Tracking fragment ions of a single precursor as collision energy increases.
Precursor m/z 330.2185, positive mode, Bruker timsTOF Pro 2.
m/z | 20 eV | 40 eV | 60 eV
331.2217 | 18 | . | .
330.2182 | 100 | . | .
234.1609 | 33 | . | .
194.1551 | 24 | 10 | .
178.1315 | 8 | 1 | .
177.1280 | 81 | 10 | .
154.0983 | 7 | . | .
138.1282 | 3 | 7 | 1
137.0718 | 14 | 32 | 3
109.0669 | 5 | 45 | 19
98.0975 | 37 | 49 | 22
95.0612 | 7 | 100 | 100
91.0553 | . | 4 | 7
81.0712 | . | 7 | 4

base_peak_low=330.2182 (C19H28N3O2+); base_peak_high=95.0612 (C5H7N2+)
Adduct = [M+H]+
Formula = C19H27N3O2
Smiles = CCc1ccc(C2CCCCCN2C(=O)CCc2cnn(C)c2)o1
